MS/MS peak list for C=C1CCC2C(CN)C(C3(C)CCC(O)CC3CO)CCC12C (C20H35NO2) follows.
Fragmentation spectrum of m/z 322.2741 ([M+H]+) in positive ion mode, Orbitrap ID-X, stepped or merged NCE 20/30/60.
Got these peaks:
<mass_to_charge>304.2640 322.2742 95.0854 107.0855 81.0698 79.0541 93.0697 67.0541 105.0698 91.0541 161.1327 119.0855</mass_to_charge>
<rel_int>100 86 64 50 39 37 37 31 26 22 17 16</rel_int>
<label>"C20H34NO+" "C20H36NO2+" "C7H11+" "C8H11+" "C6H9+" "C6H7+" "C7H9+" "C5H7+" "C8H9+" "C7H7+" "C12H17+" "C9H11+"</label>
